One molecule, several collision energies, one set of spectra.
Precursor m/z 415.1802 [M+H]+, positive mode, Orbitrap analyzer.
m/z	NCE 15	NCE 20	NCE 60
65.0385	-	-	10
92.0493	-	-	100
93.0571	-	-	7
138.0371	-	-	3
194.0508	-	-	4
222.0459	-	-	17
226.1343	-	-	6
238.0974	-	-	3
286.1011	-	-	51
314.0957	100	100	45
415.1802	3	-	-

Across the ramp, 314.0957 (C16H16N3O2S+) is the base peak at the low end and 92.0493 (C6H6N+) at the high end.
- Which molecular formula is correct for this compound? C21H26N4O3S
- Predicted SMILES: O=C(CSc1nc(=O)n(Cc2ccncc2)c2c1CCCC2)NCC1CCCO1
